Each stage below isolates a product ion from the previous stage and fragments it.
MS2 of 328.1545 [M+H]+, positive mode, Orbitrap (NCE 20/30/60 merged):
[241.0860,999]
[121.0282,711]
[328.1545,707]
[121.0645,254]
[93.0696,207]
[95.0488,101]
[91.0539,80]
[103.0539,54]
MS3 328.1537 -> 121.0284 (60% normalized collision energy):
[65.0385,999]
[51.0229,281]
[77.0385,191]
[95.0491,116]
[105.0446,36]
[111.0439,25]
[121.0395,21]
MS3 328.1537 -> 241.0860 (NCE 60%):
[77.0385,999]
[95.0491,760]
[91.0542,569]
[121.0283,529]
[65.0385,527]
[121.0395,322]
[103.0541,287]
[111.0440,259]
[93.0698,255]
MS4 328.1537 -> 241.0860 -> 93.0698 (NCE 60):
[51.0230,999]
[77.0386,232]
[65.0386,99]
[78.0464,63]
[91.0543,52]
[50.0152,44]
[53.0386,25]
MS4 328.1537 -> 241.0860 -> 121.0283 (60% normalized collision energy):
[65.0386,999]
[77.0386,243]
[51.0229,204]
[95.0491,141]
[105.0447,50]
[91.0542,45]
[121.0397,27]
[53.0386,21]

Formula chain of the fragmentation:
C19H22NO4+ -(C12H17NO2)-> C7H5O2+
C19H22NO4+ -(C4H9NO)-> C15H13O3+ -(C8H4O3)-> C7H9+
C19H22NO4+ -(C4H9NO)-> C15H13O3+ -(C8H8O)-> C7H5O2+
1. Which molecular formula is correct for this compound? C19H21NO4
2. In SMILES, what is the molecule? O=C(c1ccc(OCCOc2ccccc2)cc1)N1CCOCC1
